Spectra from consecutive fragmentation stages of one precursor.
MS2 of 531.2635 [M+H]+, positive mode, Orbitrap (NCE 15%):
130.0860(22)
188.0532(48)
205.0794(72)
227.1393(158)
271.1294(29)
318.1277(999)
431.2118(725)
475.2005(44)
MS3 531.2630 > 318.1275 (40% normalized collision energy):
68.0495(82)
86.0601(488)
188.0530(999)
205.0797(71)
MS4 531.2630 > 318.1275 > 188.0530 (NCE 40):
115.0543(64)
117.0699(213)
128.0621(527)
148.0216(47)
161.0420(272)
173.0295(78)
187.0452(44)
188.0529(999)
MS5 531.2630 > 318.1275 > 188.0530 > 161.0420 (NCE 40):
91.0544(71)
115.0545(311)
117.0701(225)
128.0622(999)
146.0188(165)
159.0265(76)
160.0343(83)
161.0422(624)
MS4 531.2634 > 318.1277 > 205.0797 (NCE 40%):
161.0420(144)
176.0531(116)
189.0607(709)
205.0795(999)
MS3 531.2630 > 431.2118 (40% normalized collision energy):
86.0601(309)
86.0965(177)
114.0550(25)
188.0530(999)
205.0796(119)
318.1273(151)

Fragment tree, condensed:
C27H39N4O5S+ -(C5H8O2)-> C22H31N4O3S+
FORMULA	C27H38N4O5S
SMILES	Cc1ncsc1-c1ccc(CNC(=O)C2CC(O)CN2C(=O)C(NC(=O)OC(C)(C)C)C(C)(C)C)cc1
NAME	(S,R,S)-AHPC-Boc
